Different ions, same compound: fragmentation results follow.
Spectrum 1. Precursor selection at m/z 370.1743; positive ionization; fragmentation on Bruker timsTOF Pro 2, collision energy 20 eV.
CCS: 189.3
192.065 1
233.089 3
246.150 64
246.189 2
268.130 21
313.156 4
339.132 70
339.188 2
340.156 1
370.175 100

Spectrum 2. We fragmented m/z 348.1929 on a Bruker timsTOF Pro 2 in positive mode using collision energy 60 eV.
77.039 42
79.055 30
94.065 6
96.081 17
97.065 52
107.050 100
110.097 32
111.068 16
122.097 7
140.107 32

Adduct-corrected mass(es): 347.1851 from 370.1743 as [M+Na]+; 347.1856 from 348.1929 as [M+H]+.
formula	C18H25N3O4
fragments	from the [M+Na]+ precursor, 339.132 C17H20N2NaO4+; 313.156 C18H21N2O3+; 268.130 C12H18N3O4+; 246.150 C15H20NO2+; 233.089 C10H14N2NaO3+
smiles	O=C(NC(=O)NC)C(C)N1Cc2ccccc2OC2(CCOCC2)C1
